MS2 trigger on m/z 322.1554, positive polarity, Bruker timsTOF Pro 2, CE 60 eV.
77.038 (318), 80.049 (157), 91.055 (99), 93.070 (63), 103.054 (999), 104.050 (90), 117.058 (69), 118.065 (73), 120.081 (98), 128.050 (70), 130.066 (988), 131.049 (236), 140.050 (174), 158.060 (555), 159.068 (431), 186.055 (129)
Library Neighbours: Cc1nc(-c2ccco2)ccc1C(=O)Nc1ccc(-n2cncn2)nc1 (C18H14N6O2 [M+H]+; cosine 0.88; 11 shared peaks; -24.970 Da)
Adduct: [M+H]+
Neutral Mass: 321.1477
Candidate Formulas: C13H24ClF4NO (-0.4 ppm), C19H19N3O2 (+1.2 ppm), C10H22F3N3O5 (-9.4 ppm); 33 CHNOPSFCl formulas within 10 ppm
Formula: C19H19N3O2
Fragments: 186.055 C11H8NO2+, 159.068 C10H9NO+, 158.060 C10H8NO+, 140.050 C10H6N+, 130.066 C9H8N+, 103.054 C8H7+, 80.049 C5H6N+, 77.038 C6H5+
Smiles: Cc1nc(-c2ccco2)ccc1C(=O)N1CCCC1c1ccc[nH]1
